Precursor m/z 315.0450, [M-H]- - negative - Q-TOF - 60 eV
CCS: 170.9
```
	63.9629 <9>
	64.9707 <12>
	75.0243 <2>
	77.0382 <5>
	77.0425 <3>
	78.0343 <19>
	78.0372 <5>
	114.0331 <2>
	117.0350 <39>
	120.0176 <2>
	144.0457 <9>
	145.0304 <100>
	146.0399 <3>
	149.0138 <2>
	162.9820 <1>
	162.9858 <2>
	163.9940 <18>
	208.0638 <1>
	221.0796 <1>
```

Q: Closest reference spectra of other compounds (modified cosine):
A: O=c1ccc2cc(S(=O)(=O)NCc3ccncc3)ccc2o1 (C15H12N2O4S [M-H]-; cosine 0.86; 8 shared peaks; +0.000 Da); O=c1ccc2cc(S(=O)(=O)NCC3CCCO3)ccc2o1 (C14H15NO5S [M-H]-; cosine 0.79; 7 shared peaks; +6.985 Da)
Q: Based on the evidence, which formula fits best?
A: C15H12N2O4S
Q: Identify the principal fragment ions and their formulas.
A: 163.9940 C8H4O2S-; 145.0304 C9H5O2-; 117.0350 C8H5O-; 78.0343 C5H4N-; 77.0382 C6H5-; 64.9707 HO2S-; 63.9629 O2S-
Q: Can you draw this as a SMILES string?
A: c1ccncc1CNS(=O)(=O)c1ccc2oc(=O)ccc2c1
